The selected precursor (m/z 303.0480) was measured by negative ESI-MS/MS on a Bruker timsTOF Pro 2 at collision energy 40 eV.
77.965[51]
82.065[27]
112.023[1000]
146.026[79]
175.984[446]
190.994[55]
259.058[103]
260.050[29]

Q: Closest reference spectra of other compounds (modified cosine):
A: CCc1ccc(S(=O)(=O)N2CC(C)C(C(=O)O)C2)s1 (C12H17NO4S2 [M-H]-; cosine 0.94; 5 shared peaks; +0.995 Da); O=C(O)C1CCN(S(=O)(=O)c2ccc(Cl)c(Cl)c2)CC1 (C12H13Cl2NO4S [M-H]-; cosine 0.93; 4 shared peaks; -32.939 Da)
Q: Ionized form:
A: [M-H]-
Q: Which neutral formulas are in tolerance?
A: C11H16N2O4S2 (+0.4 ppm), C14H15F3S2 (-4.8 ppm), C9H13N4O6P (-6.6 ppm), C7H18ClN4O3PS (+8.9 ppm); 75 CHNOPSFCl formulas within 10 ppm
Q: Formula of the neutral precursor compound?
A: C11H16N2O4S2
Q: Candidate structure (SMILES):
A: CCc1ncc(S(=O)(=O)N2CC(C)C(C(=O)O)C2)s1
